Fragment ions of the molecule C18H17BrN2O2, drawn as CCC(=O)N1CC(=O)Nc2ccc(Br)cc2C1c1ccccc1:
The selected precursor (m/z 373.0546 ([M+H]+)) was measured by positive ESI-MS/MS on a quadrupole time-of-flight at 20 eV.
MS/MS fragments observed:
	260.0074 -- 100 [C13H11BrN+]
	272.0073 -- 13 [C14H11BrN+]
	300.0026 -- 46 [C15H11BrNO+]
	317.0296 -- 67 [C15H14BrN2O+]
	373.0553 -- 56 [C18H18BrN2O2+]
